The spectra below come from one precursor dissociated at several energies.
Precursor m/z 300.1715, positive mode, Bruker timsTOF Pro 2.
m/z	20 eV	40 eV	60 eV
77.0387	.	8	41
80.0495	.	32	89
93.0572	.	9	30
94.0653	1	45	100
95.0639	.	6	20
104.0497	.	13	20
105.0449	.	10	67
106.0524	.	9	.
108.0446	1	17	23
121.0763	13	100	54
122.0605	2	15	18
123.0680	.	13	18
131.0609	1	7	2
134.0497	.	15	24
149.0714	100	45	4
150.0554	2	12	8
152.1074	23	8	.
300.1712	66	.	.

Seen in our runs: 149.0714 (C8H9N2O+) tops the low-energy scan, 94.0653 (C6H8N+) tops the high-energy scan.
Q: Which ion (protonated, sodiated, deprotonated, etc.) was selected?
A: [M+H]+
Q: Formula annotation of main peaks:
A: 152.1074 C9H14NO+, 150.0554 C8H8NO2+, 149.0714 C8H9N2O+, 134.0497 C7H6N2O+, 123.0680 C7H9NO+, 122.0605 C7H8NO+, 121.0763 C7H9N2+, 105.0449 C6H5N2+
Q: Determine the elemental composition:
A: C17H21N3O2
Q: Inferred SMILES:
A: CCOc1ccccc1N(C)C(=O)C1CC1c1cnn(C)c1
